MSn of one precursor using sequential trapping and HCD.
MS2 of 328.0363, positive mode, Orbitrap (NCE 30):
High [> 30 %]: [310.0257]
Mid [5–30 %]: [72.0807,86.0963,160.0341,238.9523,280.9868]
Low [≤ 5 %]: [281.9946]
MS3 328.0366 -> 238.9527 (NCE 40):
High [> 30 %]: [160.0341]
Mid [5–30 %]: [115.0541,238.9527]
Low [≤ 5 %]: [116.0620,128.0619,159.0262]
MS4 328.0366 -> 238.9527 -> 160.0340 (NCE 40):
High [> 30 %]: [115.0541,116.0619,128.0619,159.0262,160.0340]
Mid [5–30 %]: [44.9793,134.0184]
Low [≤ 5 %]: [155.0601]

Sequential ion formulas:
C14H19BrNOS+ -(C4H11NO)-> C10H8BrS+ -(Br)-> C10H8S+
Question: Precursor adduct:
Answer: [M+H]+
Question: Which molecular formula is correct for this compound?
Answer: C14H18BrNOS
Question: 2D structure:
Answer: CCN(CC)CC(O)c1cc2cc(Br)ccc2s1
Question: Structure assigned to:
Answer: 1-(5-bromo-1-benzothien-2-yl)-2-(diethylamino)ethanol
